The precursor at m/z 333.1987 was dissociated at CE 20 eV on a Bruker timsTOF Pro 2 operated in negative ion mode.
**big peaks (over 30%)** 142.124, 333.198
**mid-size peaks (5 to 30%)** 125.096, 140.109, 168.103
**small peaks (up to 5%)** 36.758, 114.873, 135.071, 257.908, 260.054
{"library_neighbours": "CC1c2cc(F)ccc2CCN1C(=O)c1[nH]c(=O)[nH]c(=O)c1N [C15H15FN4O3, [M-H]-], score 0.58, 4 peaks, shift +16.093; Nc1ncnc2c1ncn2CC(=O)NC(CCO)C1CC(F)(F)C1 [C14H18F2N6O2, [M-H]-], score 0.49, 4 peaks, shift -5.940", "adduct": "[M-H]-", "formula": "C19H27FN2O2", "groups": "alcohol; urea; benzene ring; aryl fluoride", "smiles": "C1(CCNC(=O)NC2CC(c3ccccc3F)C2)CCCCC1O"}
